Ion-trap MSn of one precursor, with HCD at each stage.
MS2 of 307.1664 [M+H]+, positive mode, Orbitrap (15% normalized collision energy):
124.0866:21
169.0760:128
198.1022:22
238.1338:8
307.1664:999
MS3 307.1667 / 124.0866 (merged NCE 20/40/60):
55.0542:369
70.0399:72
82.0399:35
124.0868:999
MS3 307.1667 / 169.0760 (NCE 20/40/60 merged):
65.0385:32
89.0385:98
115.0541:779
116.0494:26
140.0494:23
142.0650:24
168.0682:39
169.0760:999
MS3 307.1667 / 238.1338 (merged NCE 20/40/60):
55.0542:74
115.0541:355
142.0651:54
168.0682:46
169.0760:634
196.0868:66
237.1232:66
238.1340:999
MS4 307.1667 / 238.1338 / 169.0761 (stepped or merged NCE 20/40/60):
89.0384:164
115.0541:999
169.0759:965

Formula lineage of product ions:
C17H19N6+, minus C11H9N3 gives C6H10N3+
C17H19N6+, minus C6H10N4 gives C11H9N2+
C17H19N6+, minus C2H3N3 gives C15H16N3+, minus C4H7N gives C11H9N2+
{"formula": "C17H18N6", "smiles": "C1C(Cn2cncn2)CN1Cc1ccc(-c2cncnc2)cc1"}
